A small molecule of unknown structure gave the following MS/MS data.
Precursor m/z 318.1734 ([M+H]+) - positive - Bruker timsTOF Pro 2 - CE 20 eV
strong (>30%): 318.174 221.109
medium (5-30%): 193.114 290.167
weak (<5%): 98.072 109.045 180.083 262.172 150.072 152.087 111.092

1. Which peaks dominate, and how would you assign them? 221.109 C12H14FN2O+, 193.114 C11H14FN2+, 98.072 C4H8N3+
2. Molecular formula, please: C16H20FN5O
3. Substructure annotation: lactam; tertiary amine; benzene ring; piperazine; aryl fluoride
4. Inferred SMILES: CCn1nncc1CN1CCN(Cc2cccc(F)c2)C(=O)C1
